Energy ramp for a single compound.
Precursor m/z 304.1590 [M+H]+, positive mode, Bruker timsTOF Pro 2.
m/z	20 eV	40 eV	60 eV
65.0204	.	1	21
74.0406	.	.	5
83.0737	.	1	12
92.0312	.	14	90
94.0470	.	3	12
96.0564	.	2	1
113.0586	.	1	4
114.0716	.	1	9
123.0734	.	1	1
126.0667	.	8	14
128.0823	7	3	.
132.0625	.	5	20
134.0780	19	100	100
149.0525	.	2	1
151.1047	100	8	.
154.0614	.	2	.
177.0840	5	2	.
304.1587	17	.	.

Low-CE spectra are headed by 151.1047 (C6H13F2N2+); high-CE spectra are headed by 134.0780 (C6H10F2N+).
1. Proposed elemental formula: C12H19F2N5O2
2. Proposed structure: COc1nn(C)cc1NC(=O)NC1CCN(CC(F)F)C1
3. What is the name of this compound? 1-[1-(2,2-difluoroethyl)pyrrolidin-3-yl]-3-(3-methoxy-1-methyl-1H-pyrazol-4-yl)urea
